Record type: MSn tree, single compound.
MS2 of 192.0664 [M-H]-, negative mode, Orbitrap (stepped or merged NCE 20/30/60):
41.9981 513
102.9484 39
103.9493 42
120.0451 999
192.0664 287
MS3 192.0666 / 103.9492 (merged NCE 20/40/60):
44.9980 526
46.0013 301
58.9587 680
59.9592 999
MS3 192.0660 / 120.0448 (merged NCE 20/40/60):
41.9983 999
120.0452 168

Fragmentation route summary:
C10H10NO3-, minus C3H4O2 gives C7H6NO-
1. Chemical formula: C10H11NO3
2. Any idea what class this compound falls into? Benzene and substituted derivatives
3. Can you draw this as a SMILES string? O=C(O)CCNC(=O)c1ccccc1
4. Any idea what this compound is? Betamipron
